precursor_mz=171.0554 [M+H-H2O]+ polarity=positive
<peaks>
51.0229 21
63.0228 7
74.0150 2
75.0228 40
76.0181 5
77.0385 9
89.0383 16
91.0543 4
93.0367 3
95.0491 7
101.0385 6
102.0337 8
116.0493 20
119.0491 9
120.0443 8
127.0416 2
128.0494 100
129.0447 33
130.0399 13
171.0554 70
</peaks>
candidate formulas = C10H8N2O2 (+0.6 ppm), C7H12ClF3 (+3.9 ppm), C5H11F3N2S (-4.3 ppm)
formula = C10H8N2O2
groups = carboxylic acid; benzene ring; pyridine
smiles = Nc1c(C(=O)O)cnc2ccccc12
instrument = Orbitrap ID-X, MSn scans merged into one pseudo-MS2
collision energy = stepped or merged NCE 20/40/45/60
